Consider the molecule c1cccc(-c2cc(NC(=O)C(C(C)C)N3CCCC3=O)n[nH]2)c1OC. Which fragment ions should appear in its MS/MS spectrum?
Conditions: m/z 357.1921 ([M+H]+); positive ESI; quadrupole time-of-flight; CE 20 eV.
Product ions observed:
big peaks (over 30%):
140.108 [C8H14NO+]; 168.103 [C9H14NO2+]
mid-size peaks (5 to 30%):
339.183 [C19H23N4O2+]; 357.193 [C19H25N4O3+]
small peaks (up to 5%):
190.099 [C10H12N3O+]
CCS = 191.1
